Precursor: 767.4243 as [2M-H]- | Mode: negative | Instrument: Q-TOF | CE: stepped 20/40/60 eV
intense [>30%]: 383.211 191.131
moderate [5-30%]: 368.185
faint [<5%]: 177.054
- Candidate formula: C21H28N4O3
- Which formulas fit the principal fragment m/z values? 383.211 C21H27N4O3-, 191.131 C10H15N4-
- Present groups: amide, methoxy, benzene ring, piperidine
- Any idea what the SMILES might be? COc1ccc(OC)c(CCC(=O)N2CCC(c3n[nH]c(C4CC4)n3)CC2)c1
- Give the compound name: 1-[4-(5-cyclopropyl-1H-1,2,4-triazol-3-yl)piperidin-1-yl]-3-(2,5-dimethoxyphenyl)propan-1-one
